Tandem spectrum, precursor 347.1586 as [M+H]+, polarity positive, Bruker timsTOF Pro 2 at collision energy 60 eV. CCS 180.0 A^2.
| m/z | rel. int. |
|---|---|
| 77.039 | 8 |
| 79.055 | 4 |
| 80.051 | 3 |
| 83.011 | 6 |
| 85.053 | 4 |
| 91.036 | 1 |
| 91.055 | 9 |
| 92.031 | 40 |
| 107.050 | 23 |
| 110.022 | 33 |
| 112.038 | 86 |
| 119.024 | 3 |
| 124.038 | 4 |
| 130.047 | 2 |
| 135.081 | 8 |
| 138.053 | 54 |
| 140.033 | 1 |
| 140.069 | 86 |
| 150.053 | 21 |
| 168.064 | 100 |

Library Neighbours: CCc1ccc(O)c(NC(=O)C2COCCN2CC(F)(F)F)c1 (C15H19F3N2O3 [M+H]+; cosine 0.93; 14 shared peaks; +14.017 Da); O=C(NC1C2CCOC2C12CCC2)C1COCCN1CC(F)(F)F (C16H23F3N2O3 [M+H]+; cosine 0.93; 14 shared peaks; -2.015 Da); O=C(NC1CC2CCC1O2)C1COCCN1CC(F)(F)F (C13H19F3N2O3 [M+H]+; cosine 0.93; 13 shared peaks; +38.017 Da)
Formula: C16H21F3N2O3
Name: N-[(3-ethoxyphenyl)methyl]-4-(2,2,2-trifluoroethyl)morpholine-3-carboxamide
Smiles: FC(F)(F)CN1CCOCC1C(=O)NCc1cccc(OCC)c1
